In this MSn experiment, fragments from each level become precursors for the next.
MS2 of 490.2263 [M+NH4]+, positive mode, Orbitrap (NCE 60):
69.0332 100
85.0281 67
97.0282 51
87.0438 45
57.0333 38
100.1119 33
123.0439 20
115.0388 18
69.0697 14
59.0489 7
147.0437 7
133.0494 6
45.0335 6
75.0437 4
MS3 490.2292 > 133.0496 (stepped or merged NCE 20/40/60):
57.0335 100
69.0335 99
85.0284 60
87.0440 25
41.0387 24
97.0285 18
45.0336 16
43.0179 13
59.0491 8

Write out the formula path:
C22H36NO11+ -(C17H27NO7)-> C5H9O4+
Write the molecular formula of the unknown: C22H32O11. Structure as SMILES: CC(C)=CCc1cc(OC2OC(COC3OCC(O)(CO)C3O)C(O)C(O)C2O)ccc1O.
